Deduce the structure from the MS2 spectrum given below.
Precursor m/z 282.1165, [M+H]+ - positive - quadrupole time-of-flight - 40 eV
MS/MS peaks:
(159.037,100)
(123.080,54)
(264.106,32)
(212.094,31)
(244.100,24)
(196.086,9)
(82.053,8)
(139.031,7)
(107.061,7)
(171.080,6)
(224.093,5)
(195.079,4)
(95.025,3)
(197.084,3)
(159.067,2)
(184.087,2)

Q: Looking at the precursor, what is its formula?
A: C12H14F2N5O+
Q: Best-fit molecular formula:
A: C12H13F2N5O
Q: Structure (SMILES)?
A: Cc1nccc(CNC(=O)c2ccn(CC(F)F)n2)n1
